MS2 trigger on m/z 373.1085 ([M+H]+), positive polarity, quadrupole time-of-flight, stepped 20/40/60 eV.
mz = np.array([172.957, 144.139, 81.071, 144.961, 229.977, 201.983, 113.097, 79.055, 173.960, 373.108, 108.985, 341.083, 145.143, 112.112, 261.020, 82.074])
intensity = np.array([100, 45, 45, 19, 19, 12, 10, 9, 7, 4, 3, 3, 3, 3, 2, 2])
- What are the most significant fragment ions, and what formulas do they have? 229.977 C9H6Cl2NO2+, 172.957 C7H3Cl2O+, 144.961 C6H3Cl2+, 144.139 C8H18NO+, 81.071 C6H9+
- Neutral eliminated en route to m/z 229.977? C8H17NO
- Assigned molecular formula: C17H22Cl2N2O3
- Hydrogen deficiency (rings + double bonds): 7
- Write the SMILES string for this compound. COC1CCC(N(C)C(=O)CNC(=O)c2ccc(Cl)c(Cl)c2)CC1
- Name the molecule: 2-[(3,4-dichlorophenyl)formamido]-N-(4-methoxycyclohexyl)-N-methylacetamide
